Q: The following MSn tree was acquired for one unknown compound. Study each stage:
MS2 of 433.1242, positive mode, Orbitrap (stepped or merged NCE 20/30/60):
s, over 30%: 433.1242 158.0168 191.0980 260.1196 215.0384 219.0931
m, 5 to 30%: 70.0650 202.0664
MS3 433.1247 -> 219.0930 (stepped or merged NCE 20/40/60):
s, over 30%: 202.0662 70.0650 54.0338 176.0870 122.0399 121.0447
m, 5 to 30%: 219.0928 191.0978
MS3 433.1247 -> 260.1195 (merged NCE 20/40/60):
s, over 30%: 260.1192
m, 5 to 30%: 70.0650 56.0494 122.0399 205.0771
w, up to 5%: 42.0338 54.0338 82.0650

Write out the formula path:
C21H20ClF2N4O2+ -(C9H8ClFN2O)-> C12H12FN2O+
C21H20ClF2N4O2+ -(C7H5ClFNO)-> C14H15FN3O+
1. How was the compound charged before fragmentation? [M+H]+
2. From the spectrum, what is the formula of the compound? C21H19ClF2N4O2
3. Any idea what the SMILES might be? O=C(CN1CCC2(CC1)N=C(c1cccc(F)c1)C(=O)N2)Nc1ccc(F)c(Cl)c1
